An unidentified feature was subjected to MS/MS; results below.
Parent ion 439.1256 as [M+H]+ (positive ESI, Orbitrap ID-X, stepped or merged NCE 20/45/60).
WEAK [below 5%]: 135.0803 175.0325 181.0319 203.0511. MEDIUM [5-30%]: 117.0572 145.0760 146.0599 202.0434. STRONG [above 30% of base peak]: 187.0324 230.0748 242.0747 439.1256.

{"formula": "C22H22N4O2S2", "smiles": "CCc1nn2c(CNS(=O)(=O)c3ccc4c(c3)CCC4)c(-c3ccccc3)nc2s1", "name": "N-({2-ETHYL-6-PHENYLIMIDAZO[2,1-B][1,3,4]THIADIAZOL-5-YL}METHYL)-2,3-DIHYDRO-1H-INDENE-5-SULFONAMIDE"}
